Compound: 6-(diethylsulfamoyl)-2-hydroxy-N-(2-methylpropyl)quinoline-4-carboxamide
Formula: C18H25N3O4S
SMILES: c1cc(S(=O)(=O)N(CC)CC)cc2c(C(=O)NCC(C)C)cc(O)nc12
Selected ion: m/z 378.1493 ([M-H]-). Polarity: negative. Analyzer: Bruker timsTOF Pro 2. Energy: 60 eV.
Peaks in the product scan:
258.103 | 17
258.098 | 10
242.105 | 77 C14H14N2O2-
227.081 | 5 C13H11N2O2-
199.050 | 12 C11H7N2O2-
185.036 | 8 C10H5N2O2-
171.058 | 7 C10H7N2O-
143.037 | 100
CCS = 201.7
